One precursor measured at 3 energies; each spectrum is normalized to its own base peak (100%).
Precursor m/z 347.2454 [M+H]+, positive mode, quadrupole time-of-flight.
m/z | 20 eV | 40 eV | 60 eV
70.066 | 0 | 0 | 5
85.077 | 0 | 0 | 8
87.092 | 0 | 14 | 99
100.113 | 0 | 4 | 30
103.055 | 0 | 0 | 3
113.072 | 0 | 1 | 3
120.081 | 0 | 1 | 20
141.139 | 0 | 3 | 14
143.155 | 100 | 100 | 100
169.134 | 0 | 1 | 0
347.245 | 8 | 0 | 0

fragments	143.155 C8H19N2+, 141.139 C8H17N2+, 120.081 C8H10N+, 100.113 C6H14N+, 87.092 C4H11N2+
formula	C19H30N4O2
smiles	c1cc(NC(C)=O)ccc1CCNC(=O)N1CCN(CC(C)C)CC1
name	N-[2-(4-acetamidophenyl)ethyl]-4-(2-methylpropyl)piperazine-1-carboxamide
